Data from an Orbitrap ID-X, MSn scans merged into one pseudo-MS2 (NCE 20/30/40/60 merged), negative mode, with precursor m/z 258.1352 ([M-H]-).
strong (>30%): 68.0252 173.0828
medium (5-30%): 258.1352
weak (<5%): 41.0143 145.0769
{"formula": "C13H17N5O", "fragments": "173.0828 C9H9N4-, 68.0252 C2H2N3-", "groups": "amide, primary amine, benzene ring", "smiles": "N(C(=O)C(C)CN)c1cccc(Cn2cncn2)c1"}
